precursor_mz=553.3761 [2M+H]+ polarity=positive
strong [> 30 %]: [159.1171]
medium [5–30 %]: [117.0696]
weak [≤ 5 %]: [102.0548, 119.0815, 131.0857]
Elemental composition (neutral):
C16H24N2O2
Assign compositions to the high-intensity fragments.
159.1171 C12H15+; 131.0857 C10H11+; 119.0815 C4H11N2O2+; 117.0696 C9H9+; 102.0548 C4H8NO2+
Which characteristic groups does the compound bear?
amide, methoxy, primary amine, benzene ring
Structure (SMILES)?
COC(CN)C(=O)NC(C)c1ccc2c(c1)CCCC2
MS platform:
Bruker timsTOF Pro 2
Energy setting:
60 eV
Collision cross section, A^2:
228.9
